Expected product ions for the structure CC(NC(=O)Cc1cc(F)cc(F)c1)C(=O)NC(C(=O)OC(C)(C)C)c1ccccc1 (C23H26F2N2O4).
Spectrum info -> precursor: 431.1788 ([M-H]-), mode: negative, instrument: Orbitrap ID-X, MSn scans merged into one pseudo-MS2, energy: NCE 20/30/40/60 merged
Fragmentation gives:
peaks:
  41.9982: 9
  85.0083: 8
  87.0239: 7
  97.0406: 7
  107.0301: 7
  113.0033: 7
  116.0505: 21
  127.0363: 25
  153.0157: 29
  170.0422: 14
  186.0558: 10
  203.0821: 100
  277.1549: 12
  303.1338: 5
  357.1040: 6
  431.1772: 8
